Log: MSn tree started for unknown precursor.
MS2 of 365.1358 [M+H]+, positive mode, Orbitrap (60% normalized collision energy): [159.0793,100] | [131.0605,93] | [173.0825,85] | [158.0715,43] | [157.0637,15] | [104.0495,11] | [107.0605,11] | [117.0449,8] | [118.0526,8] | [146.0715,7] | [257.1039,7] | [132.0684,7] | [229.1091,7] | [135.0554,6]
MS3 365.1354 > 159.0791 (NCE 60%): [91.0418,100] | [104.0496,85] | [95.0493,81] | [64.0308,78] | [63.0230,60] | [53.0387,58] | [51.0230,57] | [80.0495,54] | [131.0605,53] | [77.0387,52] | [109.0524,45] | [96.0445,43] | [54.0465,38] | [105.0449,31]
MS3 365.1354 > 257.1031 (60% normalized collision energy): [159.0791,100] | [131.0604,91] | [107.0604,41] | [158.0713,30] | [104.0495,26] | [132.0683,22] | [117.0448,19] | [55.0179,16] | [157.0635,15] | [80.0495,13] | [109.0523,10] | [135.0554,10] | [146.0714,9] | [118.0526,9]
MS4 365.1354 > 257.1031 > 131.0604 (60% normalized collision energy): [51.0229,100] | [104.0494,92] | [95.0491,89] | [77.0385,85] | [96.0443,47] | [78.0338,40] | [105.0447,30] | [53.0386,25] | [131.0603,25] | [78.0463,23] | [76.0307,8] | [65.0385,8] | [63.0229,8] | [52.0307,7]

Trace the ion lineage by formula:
C18H17N6O3+ -(C9H8N3O3)-> C9H9N3+
formula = C18H16N6O3
smiles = O=C(CCc1nc(-c2ccco2)no1)NCc1ccnc(-n2ccnc2)c1
